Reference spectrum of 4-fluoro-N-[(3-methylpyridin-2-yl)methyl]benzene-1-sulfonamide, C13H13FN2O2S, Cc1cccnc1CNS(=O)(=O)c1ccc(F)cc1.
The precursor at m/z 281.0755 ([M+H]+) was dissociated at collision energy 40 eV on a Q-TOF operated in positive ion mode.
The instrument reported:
S (30-100%): [106.065]
M (5-30%): [77.039,79.055,95.029,121.076]
W (0-5%): [78.034,91.054,93.058,94.065,120.069,142.997]
CCS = 160.1
